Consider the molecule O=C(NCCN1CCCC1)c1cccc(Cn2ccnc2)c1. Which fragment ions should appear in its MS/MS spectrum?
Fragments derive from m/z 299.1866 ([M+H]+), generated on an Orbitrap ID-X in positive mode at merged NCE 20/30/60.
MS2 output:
mz | 228.1134 | 160.0757 | 299.1871 | 84.0805 | 119.0490 | 162.0914 | 91.0540 | 118.0412 | 98.0963 | 117.0333 | 116.0493 | 72.0807 | 134.0600 | 90.0462 | 117.0571 | 130.0651 | 184.0872 | 81.0445
Abundance | 100.0 | 97.3 | 76.5 | 38.8 | 18.9 | 15.8 | 12.5 | 7.3 | 5.4 | 4.2 | 4.0 | 3.3 | 3.1 | 2.9 | 2.8 | 2.6 | 2.3 | 2.0
